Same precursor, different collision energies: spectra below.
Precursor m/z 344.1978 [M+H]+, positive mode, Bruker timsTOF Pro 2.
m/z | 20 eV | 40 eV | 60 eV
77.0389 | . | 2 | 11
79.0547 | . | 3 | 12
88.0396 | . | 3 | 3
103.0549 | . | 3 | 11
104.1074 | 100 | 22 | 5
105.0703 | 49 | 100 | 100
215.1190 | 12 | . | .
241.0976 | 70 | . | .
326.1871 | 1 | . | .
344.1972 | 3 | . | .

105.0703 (C8H9+) becomes the base peak at high energy, while 104.1074 (C5H14NO+) holds that role at low energy.
Question: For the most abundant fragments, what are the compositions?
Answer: 241.0976 C14H13N2O2+; 215.1190 C13H15N2O+; 105.0703 C8H9+; 104.1074 C5H14NO+; 103.0549 C8H7+; 79.0547 C6H7+; 77.0389 C6H5+
Question: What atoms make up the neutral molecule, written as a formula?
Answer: C19H25N3O3
Question: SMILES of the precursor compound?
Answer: N(CCO)(C(=O)Nc1cccn(Cc2ccc(C)cc2)c1=O)C(C)C
Question: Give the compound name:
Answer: 3-(2-hydroxyethyl)-1-{1-[(4-methylphenyl)methyl]-2-oxo-1,2-dihydropyridin-3-yl}-3-(propan-2-yl)urea
